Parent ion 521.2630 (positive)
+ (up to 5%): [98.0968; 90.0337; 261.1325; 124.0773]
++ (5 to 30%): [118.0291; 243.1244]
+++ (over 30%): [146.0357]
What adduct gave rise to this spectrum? [2M+H]+
Which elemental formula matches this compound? C13H16N4O2
Count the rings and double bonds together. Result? 8
Which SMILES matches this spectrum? CCC1(O)CCN(C(=O)c2ccc3[nH]nnc3c2)C1
Instrument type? Bruker timsTOF Pro 2
Energy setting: 60 eV
Collision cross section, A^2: 228.3
